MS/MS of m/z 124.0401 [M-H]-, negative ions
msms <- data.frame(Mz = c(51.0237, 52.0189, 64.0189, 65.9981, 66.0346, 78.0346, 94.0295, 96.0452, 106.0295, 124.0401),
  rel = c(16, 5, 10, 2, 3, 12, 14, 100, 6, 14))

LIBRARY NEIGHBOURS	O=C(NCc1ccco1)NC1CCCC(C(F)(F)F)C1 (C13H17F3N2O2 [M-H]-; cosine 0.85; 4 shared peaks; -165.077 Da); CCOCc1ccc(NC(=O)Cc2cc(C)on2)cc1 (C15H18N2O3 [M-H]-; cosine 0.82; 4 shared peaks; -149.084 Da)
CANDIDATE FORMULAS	C6H7NO2 (-2.4 ppm)
FORMULA	C6H7NO2
NEUTRAL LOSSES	H2O (water) to 106.0295; CO (carbon monoxide) to 96.0452; CH2O (formaldehyde) to 94.0295
CLASS	Hydroxypyridines
NP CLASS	Alkaloids; Nicotinic acid alkaloids; Pyridine alkaloids
SMILES	OCc1ccc(O)cn1
NAME	6-(hydroxymethyl)pyridin-3-ol
INSTRUMENT	Orbitrap ID-X
COLLISION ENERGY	45% (normalized)
